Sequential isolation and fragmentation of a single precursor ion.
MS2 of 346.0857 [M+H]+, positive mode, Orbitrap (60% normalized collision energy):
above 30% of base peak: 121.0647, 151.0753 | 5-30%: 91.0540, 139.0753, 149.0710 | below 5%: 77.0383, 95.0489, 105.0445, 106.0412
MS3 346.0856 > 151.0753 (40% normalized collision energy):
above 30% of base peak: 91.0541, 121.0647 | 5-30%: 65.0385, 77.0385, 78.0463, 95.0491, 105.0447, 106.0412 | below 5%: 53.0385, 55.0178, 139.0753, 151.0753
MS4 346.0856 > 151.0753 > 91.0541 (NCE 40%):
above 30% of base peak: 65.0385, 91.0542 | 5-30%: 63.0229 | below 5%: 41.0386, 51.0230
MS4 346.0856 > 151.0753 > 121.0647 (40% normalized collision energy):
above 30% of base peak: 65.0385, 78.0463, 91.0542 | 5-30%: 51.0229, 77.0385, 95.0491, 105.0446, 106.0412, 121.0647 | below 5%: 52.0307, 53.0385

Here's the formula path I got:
C16H16N3O4S+ -(C7H5N3O2S)-> C9H11O2+ -(C2H4O2)-> C7H7+
C16H16N3O4S+ -(C7H5N3O2S)-> C9H11O2+ -(CH2O)-> C8H9O+
formula: C16H15N3O4S
smiles: COc1ccc(CNc2ncnc3c(C(=O)O)csc23)c(OC)c1
